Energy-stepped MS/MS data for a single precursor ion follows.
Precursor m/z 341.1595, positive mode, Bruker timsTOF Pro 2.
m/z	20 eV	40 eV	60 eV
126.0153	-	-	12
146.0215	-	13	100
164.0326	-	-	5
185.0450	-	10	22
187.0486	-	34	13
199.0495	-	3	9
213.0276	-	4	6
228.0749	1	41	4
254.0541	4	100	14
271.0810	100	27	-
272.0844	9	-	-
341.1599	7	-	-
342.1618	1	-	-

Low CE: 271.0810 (C11H10F3N4O+) most intense. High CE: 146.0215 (C6H3F3N+) most intense.
{"adduct": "[M+H]+", "fragments": "271.0810 C11H10F3N4O+; 254.0541 C11H7F3N3O+; 228.0749 C10H9F3N3+; 146.0215 C6H3F3N+; 126.0153 C6H2F2N+", "formula": "C16H19F3N4O", "smiles": "CCC(C)(C)NC(=O)c1cnn(-c2ccc(C(F)(F)F)cn2)c1C"}
